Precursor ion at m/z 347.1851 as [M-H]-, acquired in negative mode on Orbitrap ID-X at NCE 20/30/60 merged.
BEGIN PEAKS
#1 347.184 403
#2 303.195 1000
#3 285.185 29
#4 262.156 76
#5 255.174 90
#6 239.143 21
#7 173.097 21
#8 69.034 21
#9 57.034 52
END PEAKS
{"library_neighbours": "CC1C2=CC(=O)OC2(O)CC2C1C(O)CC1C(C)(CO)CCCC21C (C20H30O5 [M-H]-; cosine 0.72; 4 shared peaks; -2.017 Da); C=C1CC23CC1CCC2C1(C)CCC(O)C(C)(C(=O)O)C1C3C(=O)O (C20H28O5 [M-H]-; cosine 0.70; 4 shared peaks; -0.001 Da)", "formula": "C20H28O5", "precursor_ion": "C20H27O5-", "smiles": "C=C1CCC2C(C)(CO)C(O)CCC2(C)C1CC(=O)C1=CCOC1=O"}
